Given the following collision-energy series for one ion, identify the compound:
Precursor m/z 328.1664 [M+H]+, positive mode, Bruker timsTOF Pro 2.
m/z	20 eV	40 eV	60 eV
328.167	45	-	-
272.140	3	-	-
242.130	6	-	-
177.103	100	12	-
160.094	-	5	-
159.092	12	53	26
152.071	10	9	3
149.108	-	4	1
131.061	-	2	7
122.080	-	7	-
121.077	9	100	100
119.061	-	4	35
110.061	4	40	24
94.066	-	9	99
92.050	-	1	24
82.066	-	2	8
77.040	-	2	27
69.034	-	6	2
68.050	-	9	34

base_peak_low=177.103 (C10H13N2O+); base_peak_high=121.077 (C7H9N2+)
Formula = C18H21N3O3
Smiles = Cc1noc(C)c1CCC(=O)N1CC(C)C(=O)Nc2ccccc21
